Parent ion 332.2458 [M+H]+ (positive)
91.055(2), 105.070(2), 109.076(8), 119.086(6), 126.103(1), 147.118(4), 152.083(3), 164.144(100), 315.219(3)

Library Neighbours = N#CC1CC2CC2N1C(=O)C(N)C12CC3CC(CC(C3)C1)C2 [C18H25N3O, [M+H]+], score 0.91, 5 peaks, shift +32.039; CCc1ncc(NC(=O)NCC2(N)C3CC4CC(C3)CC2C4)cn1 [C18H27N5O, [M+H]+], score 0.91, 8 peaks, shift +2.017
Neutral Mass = 331.2372
Candidate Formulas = C15H30FN5O2 (+0.5 ppm), C18H29N5O (+4.0 ppm), C18H37NS2 (+5.4 ppm), C13H29F4N5 (+7.9 ppm); 8 CHNOPSFCl formulas within 10 ppm
Formula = C18H29N5O
Precursor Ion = C18H30N5O+
Fragments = 164.144 C11H18N+; 152.083 C7H10N3O+; 147.118 C11H15+; 119.086 C9H11+; 109.076 C6H9N2+
Smiles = Cn1cc(CCNC(=O)NCC2(N)C3CC4CC(C3)CC2C4)cn1
Instrument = Bruker timsTOF Pro 2
Collision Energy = 40 eV
Ccs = 175.2
